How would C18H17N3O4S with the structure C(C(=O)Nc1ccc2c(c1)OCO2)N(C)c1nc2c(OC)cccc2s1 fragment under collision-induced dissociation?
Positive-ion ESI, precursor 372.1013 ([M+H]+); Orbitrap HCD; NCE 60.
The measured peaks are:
207.0589 <100>; 166.0322 <35>; 151.0087 <20>
192.0353 <13>; 191.0274 <7>; 165.0244 <3>
